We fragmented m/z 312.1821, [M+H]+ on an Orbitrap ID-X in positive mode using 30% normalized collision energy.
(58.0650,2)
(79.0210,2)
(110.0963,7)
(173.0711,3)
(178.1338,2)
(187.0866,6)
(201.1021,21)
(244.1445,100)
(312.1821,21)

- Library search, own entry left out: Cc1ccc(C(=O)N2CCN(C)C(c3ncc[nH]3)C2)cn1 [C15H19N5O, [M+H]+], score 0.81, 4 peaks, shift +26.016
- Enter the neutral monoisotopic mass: 311.1746
- Molecular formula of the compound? C17H21N5O
- Major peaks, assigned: 244.1445 C14H18N3O+; 201.1021 C12H13N2O+; 110.0963 C7H12N+
- Structure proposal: O=c1[nH]c2ccccc2n1C1CCN(CCn2cccn2)CC1
